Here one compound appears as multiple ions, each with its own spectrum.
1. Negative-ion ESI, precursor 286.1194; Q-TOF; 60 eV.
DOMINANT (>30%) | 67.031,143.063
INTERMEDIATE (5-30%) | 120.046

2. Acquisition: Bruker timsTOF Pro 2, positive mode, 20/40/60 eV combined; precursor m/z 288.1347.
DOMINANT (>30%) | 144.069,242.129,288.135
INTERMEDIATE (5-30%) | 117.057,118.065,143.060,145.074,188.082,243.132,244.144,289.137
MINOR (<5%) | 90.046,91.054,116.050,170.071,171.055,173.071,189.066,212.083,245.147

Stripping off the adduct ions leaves 287.1267 from 286.1194 as [M-H]-; 287.1274 from 288.1347 as [M+H]+.
{"formula": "C15H17N3O3", "fragments": "from the [M+H]+ precursor, 244.144 C14H18N3O+; 242.129 C14H16N3O+; 188.082 C10H10N3O+; 144.069 C9H8N2+; 143.060 C9H7N2+", "smiles": "CC(C)C(NC(=O)c1ccc(-n2ccnc2)cc1)C(=O)O"}
